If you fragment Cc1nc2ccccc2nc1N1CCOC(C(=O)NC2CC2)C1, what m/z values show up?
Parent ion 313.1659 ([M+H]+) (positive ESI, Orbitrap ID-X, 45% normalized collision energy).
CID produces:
strong (>30%): 145.0760 [C9H9N2+] 146.0838 186.1026 [C11H12N3+] 228.1134 [C13H14N3O+]
medium (5-30%): 143.0604 [C9H7N2+] 159.0916 183.0792 [C11H9N3+] 184.0871 [C11H10N3+]
